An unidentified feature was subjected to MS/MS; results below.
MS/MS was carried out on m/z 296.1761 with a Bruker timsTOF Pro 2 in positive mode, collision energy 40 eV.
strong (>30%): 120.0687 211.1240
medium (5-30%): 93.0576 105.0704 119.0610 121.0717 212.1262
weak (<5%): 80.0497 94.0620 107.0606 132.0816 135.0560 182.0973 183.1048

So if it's [M+H]+, the molecule itself is 296.1761 - 1.0073 = 295.1688 Da.
Candidates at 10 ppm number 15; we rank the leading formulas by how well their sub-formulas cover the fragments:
C18H21N3O +1.2 ppm, 92%
C11H18FN9 +6.4 ppm, 91%
C8H19F2N9O +2.6 ppm, 78%
C15H22FN3O2 -2.6 ppm, 72%
Second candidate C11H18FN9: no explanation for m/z 135.0560. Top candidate C18H21N3O: C7H7N2O+.
Selected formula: C18H21N3O (error +1.2 ppm, RDBE 10).
Peak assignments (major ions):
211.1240 C14H15N2+, loss of C4H7NO
120.0687 C7H8N2+, loss of C11H14NO
119.0610 C7H7N2+, loss of C11H15NO
105.0704 C8H9+, loss of C10H13N3O
93.0576 C6H7N+, loss of C12H15N2O
Proposed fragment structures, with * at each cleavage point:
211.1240 *N(CCc1ccccc1)Cc1ccncc1
120.0687 *CN(*)Cc1ccncc1
119.0610 *CN(*)Cc1ccncc1
105.0704 *CCc1ccccc1
Our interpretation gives 1-(2-phenylethyl)-3-(prop-2-en-1-yl)-1-[(pyridin-4-yl)methyl]urea (C18H21N3O): C(C=C)NC(=O)N(CCc1ccccc1)Cc1ccncc1
